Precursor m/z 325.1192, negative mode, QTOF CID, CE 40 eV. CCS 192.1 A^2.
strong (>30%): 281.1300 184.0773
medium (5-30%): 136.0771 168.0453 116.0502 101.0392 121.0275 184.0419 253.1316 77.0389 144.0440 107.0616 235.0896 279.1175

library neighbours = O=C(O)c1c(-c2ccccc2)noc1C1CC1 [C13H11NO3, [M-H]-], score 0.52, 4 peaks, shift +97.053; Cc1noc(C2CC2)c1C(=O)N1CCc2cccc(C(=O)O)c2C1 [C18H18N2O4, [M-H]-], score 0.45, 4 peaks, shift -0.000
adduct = [M-H]-
candidate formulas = C18H18N2O4 (-0.6 ppm), C11H18N8O2S (-2.7 ppm), C13H24FO6P (-9.1 ppm); 57 CHNOPSFCl formulas within 10 ppm
formula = C18H18N2O4
groups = carboxylic acid, amide, benzene ring, pyrrolidine
smiles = O=C(O)C1CCCN1C(=O)c1nc(-c2ccccc2)oc1C1CC1
